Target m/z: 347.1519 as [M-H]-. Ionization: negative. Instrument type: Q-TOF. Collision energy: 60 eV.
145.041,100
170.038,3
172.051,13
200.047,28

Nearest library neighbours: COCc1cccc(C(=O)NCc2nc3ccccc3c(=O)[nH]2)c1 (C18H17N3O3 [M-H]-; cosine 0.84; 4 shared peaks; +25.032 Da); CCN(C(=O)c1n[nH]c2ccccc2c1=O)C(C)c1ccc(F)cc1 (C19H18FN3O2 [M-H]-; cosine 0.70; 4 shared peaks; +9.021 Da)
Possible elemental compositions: C20H20N4O2 (+1.6 ppm), C12H25ClN8S (-5.6 ppm), C13H17FN10O (+6.0 ppm), C13H25N4O5P (+8.4 ppm), C12H21FN6O5 (+9.9 ppm); 63 CHNOPSFCl formulas within 10 ppm
Determine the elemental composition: C20H20N4O2
Fragmentation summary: 200.047 C10H6N3O2-; 172.051 C9H6N3O-; 145.041 C8H5N2O-
Proposed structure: c1cccc2c(=O)[nH]c(CNC(=O)N3CCC(c4ccccc4)C3)nc12
